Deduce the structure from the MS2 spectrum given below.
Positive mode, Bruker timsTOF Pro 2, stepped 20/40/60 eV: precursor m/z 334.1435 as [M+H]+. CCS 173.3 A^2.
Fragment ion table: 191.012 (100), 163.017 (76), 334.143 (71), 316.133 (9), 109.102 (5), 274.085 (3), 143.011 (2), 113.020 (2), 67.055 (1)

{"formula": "C16H19F4NO2", "smiles": "CC(C)C1(CO)CCN(C(=O)c2cc(F)cc(C(F)(F)F)c2)C1"}
